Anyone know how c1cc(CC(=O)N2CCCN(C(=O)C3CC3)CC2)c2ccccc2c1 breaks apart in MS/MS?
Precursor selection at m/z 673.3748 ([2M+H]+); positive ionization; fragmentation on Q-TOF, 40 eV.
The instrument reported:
mz, Abundance
84.0811, 21
169.1348, 16
191.0848, 14
288.1761, 10
337.1899, 100
CCS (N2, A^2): 242.0
